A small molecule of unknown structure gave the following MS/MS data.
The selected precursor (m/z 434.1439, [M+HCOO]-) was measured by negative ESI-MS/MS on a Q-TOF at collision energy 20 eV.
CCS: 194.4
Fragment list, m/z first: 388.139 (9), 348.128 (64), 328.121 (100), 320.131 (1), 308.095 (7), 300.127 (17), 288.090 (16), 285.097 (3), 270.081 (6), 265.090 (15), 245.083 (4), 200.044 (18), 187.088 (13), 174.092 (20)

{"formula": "C19H18F3N5O", "smiles": "O=C(NC1CC1)C(NCc1nnc2ccc(C(F)(F)F)cn12)c1ccccc1"}
